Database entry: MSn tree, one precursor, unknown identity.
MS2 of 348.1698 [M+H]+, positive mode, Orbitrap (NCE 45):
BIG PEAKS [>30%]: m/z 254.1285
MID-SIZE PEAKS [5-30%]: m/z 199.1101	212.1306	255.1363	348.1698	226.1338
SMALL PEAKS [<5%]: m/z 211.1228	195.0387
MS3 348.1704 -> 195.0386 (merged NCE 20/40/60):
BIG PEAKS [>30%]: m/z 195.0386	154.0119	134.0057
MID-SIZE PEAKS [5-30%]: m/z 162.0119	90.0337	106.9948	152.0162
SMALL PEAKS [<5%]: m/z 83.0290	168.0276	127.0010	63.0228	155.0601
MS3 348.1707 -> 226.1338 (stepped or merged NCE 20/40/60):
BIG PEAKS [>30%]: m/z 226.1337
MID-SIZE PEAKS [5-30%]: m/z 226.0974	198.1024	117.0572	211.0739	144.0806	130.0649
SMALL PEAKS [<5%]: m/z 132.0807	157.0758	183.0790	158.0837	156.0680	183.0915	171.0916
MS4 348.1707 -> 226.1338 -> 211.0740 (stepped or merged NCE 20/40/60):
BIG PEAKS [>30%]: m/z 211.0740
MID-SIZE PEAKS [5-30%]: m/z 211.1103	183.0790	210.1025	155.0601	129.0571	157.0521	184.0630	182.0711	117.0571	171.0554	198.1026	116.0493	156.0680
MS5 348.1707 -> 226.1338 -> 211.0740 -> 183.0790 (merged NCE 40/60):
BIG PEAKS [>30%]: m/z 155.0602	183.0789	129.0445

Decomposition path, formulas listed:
C21H22N3O2+ -(C7H6O2)-> C14H16N3+
What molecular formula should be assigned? C21H21N3O2
In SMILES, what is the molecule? CC(Oc1ccccc1)C(=O)Nc1cccc(-c2cnc3n2CCC3)c1
